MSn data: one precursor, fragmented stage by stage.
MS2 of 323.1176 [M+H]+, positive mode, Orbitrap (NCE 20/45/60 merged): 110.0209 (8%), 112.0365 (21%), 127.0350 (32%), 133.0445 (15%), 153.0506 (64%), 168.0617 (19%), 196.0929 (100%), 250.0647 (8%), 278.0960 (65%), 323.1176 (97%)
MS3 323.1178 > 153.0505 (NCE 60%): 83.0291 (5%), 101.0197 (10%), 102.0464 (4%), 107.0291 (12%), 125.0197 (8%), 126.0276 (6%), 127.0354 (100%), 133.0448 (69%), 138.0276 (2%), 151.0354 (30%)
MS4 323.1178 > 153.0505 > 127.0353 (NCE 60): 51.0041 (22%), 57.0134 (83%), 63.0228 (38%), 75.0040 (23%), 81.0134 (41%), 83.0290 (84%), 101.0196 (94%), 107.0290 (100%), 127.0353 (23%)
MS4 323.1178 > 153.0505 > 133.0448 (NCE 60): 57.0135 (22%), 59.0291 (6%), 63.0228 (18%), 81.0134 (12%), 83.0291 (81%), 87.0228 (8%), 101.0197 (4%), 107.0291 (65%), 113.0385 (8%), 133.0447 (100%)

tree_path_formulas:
C14H16F5N2O+ -(C5H9F3N2O)-> C9H7F2+ -(C2H2)-> C7H5F2+
C14H16F5N2O+ -(C5H9F3N2O)-> C9H7F2+ -(FH)-> C9H6F+
1. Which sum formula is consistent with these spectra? C14H15F5N2O
2. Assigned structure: NC1CCC(c2cccc(F)c2F)CN(CC(F)(F)F)C1=O
